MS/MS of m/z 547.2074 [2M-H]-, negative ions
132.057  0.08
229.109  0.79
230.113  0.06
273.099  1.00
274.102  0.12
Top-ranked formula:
C13H14N4O3
Formula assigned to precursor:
C26H27N8O6-
Structural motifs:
carboxylic acid; amide; pyridine; pyrrolidine; pyrazole
2D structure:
Cc1[nH]nc2ncc(C(=O)N3CCC(C(=O)O)C3)cc12
Instrument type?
Bruker timsTOF Pro 2
Collision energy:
40 eV
Collision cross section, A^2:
232.1
